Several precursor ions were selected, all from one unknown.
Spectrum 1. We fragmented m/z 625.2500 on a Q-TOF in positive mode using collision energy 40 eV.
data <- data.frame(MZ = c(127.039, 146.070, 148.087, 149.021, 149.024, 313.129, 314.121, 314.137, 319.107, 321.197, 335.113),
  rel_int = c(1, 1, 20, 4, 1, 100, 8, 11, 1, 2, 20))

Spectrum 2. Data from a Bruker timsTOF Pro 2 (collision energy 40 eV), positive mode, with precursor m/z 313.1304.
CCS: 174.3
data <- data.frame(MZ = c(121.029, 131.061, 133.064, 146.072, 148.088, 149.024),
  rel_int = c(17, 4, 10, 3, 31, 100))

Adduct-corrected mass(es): 312.1214 from 625.2500 as [2M+H]+; 312.1231 from 313.1304 as [M+H]+.
Molecular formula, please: C16H16N4O3. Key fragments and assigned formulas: from the [M+H]+ precursor, 149.024 C8H5O3+; 148.088 C8H10N3+; 131.061 C8H7N2+; 121.029 C7H5O2+. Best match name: 6-[1-(1,3-dioxaindane-5-carbonyl)pyrrolidin-2-yl]pyridazin-3-amine. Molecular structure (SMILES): Nc1ccc(C2CCCN2C(=O)c2ccc3c(c2)OCO3)nn1.
